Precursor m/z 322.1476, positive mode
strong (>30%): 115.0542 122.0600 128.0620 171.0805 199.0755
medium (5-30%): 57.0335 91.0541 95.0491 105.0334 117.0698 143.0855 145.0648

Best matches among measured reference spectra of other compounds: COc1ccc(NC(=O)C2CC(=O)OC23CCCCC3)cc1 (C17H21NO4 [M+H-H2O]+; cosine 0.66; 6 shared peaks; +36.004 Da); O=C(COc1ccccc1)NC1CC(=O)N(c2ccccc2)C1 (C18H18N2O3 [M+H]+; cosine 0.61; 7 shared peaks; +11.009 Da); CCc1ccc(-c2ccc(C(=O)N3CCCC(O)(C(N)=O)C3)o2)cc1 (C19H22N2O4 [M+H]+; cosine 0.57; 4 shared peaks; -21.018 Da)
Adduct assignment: [M+H-H2O]+
Top-ranked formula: C18H18FN5O
Which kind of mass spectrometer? Orbitrap ID-X
Collision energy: NCE 60
